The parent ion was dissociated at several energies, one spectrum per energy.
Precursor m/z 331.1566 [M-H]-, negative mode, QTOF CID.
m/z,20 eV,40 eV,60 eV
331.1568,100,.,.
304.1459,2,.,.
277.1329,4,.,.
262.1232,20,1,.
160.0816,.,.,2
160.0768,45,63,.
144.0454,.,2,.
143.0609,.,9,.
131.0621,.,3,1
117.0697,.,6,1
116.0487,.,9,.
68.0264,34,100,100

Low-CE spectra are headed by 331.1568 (C20H19N4O-); high-CE spectra are headed by 68.0264 (C2H2N3-).
Fragmentation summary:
262.1232 C18H16NO-; 160.0768 C10H10NO-; 68.0264 C2H2N3-
Give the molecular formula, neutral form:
C20H20N4O
Proposed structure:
C1C(C(=O)NCc2ccccc2Cn2cncn2)C1c1ccccc1
